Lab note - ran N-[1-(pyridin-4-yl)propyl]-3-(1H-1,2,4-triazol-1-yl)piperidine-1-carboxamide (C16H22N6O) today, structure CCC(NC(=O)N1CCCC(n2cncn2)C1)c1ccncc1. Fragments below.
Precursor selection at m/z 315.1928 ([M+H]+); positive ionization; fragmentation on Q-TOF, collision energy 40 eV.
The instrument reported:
Peak m/z | 84.082 | 106.053 | 120.081 | 134.048 | 163.087 | 179.094
Int. | 100 | 4 | 9 | 12 | 36 | 17
